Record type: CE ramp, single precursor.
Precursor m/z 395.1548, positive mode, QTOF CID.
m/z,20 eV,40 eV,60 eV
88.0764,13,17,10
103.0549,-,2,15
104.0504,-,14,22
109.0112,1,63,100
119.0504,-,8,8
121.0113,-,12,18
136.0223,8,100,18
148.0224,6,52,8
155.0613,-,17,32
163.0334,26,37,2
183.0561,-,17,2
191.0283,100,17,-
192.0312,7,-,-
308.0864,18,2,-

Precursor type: [M+H]+. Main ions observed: 308.0864 C17H14N3OS+, 183.0561 C11H7N2O+, 163.0334 C8H7N2S+, 155.0613 C10H7N2+, 148.0224 C8H6NS+, 136.0223 C7H6NS+, 121.0113 C7H5S+, 109.0112 C6H5S+. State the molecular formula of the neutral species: C21H22N4O2S. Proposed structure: c1(C)ccc(-c2nc(C#N)c(NCC(c3cccs3)N3CCOCC3)o2)cc1.
